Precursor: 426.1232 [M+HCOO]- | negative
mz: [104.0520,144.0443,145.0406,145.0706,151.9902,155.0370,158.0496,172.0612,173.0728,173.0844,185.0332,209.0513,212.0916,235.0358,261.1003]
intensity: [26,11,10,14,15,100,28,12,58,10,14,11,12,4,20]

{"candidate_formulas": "C21H20ClN3O2 (+1.6 ppm), C16H25F2NO3S2 (+1.6 ppm), C15H27NO6S2 (-7.8 ppm); 116 CHNOPSFCl formulas within 10 ppm", "formula": "C21H20ClN3O2", "precursor_ion": "C22H21ClN3O4-", "fragments": "173.0728 C10H9N2O-, 155.0370 C7H8ClN2-, 151.9902 C7H3ClNO-, 145.0406 C8H5N2O-, 144.0443 C9H6NO-", "smiles": "Cn1cc(CC(=O)Nc2ccc(Cl)c(C(=O)NC3CC3)c2)c2ccccc21", "instrument": "Bruker timsTOF Pro 2", "collision_energy": "60 eV", "ccs": "205.5"}
